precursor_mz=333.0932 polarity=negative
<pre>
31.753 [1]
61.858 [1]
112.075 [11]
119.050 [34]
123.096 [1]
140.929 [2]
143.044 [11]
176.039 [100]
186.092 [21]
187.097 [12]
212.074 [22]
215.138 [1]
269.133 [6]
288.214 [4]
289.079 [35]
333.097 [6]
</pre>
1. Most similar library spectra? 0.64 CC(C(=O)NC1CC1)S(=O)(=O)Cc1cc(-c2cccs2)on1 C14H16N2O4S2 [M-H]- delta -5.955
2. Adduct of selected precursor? [M-H]-
3. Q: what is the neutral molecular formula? C16H18N2O4S
4. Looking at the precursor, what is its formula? C16H17N2O4S-
5. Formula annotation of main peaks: 176.039 C6H10NO3S-
6. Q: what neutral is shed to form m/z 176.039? C10H7NO
7. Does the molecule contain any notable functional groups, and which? amide; sulfone; benzene ring
8. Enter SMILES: S(=O)(=O)(Cc1cc(-c2ccccc2)on1)C(C)C(=O)NC1CC1
9. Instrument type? Bruker timsTOF Pro 2
10. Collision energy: stepped 20/40/60 eV
11. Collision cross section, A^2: 186.9
